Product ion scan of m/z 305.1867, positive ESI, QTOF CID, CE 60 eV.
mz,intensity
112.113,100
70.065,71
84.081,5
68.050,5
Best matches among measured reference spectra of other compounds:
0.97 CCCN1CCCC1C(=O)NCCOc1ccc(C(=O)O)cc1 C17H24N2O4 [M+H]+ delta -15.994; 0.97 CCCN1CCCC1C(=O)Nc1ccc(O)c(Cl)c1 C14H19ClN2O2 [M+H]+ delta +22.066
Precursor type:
[M+H]+
What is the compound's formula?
C17H24N2O3
Assign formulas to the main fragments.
112.113 C7H14N+; 84.081 C5H10N+; 70.065 C4H8N+; 68.050 C4H6N+
What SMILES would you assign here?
C(=O)(O)c1ccc(CCNC(=O)C2CCCN2CCC)cc1
Proposed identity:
4-{2-[(1-propylpyrrolidin-2-yl)formamido]ethyl}benzoic acid
